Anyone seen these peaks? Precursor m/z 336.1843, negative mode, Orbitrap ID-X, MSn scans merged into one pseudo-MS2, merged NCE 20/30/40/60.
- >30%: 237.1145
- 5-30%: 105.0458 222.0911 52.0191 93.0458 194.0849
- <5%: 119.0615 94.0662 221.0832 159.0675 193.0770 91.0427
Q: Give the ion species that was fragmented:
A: [M-H]-
Q: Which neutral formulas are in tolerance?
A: C17H28N3O2P (-1.0 ppm), C16H32FNOS2 (+1.9 ppm), C19H23N5O (+3.9 ppm); 12 CHNOPSFCl formulas within 5 ppm
Q: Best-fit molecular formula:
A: C19H23N5O
Q: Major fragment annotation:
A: 237.1145 C14H13N4-, 222.0911 C13H10N4-, 52.0191 C3H2N-
Q: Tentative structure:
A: CCCCNC(=O)Cc1c(C)nc2nc(-c3ccccc3)nn2c1C
Q: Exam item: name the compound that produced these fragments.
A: N-BUTYL-2-{5,7-DIMETHYL-2-PHENYL-[1,2,4]TRIAZOLO[1,5-A]PYRIMIDIN-6-YL}ACETAMIDE
